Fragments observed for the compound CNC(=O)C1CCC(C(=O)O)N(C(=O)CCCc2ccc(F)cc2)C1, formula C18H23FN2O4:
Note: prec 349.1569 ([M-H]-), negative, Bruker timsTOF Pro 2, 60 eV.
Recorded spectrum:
{"m_z": [72.0460, 82.0665, 83.0505, 109.0451, 110.0615, 139.0875, 141.1029, 185.0935], "height": [53, 26, 6, 8, 18, 18, 100, 31]}
Ion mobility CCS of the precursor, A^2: 183.2
